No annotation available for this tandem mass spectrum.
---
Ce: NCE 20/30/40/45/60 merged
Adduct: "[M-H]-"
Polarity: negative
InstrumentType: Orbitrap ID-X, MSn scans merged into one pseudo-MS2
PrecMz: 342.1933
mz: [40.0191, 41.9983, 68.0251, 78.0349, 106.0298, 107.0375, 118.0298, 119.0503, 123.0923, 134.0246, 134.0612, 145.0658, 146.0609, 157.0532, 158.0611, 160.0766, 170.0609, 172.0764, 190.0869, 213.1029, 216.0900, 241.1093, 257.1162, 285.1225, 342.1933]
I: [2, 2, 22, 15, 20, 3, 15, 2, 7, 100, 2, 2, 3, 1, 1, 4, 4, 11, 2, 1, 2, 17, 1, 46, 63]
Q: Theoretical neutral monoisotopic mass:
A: 343.2008
Q: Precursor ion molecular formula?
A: C18H24N5O2-
Q: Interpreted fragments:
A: 285.1225 C14H15N5O2-, 134.0246 C7H4NO2-, 68.0251 C2H2N3-
Q: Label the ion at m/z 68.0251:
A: C2H2N3-
Q: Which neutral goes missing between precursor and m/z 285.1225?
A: C4H9
Q: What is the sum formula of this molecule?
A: C18H25N5O2
Q: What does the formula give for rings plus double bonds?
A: 9
Q: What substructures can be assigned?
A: urea; benzene ring; piperidine
Q: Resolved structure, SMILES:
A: CCCCOc1ccc(NC(=O)N2CCC(n3ccnn3)CC2)cc1
